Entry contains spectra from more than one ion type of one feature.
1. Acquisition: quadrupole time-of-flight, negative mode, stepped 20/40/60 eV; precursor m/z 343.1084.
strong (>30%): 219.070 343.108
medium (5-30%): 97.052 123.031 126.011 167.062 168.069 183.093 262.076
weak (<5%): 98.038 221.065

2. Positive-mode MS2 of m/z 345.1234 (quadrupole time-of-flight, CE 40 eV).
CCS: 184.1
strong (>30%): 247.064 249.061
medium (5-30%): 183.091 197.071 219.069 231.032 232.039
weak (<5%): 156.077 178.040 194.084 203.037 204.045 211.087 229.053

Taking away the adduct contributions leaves 344.1157 from 343.1084 as [M-H]-, 344.1161 from 345.1234 as [M+H]+.
Which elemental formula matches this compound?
C16H17ClN6O
What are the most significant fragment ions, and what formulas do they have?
from the [M-H]- precursor, 219.070 C12H12ClN2-; 183.093 C12H11N2-; 167.062 C11H7N2-; 123.031 C4H3N4O-; 97.052 C3H5N4-
Which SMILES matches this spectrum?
CC(C)c1c(C(=O)NCc2nnc[nH]2)cnn1-c1ccccc1Cl
